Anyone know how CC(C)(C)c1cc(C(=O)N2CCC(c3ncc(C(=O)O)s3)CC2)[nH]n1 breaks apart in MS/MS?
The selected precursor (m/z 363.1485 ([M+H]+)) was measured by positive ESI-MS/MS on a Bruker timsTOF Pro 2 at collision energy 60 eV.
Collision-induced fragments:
196.0431=3 <C9H10NO2S+>;
151.0869=100 <C8H11N2O+>;
136.0634=16 <C7H8N2O+>;
108.0686=16 <C6H8N2+>;
95.0244=7 <C4H3N2O+>
Ion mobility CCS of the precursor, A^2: 194.2
